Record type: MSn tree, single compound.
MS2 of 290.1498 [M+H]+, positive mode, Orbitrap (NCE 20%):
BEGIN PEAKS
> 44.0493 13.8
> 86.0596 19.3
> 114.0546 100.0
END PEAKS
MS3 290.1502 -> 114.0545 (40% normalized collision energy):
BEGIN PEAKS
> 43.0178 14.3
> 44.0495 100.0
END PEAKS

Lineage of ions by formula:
C15H20N3O3+ -(C10H12N2O)-> C5H8NO2+
- State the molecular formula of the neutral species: C15H19N3O3
- Structure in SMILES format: C(C(=O)N1c2ccccc2NC(=O)CC1C)N(C)C(C)=O
